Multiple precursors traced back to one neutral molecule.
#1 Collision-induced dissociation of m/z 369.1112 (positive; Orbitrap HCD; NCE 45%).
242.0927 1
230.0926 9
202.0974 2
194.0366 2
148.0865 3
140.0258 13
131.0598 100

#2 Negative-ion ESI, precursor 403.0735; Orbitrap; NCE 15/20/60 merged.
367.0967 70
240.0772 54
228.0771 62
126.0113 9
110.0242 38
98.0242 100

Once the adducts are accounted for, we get 368.1039 from 369.1112 as [M+H]+, 368.1041 from 403.0735 as [M+Cl]-.
Question: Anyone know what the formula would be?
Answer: C19H17ClN4O2
Question: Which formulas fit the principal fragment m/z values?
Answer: from the [M+H]+ precursor, 230.0926 C12H12N3O2+, 148.0865 C8H10N3+, 140.0258 C7H7ClN+, 131.0598 C8H7N2+
Question: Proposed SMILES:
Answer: [nH]1c(CNC(=O)C2CC(=O)N(c3ccc(Cl)cc3)C2)nc2ccccc12
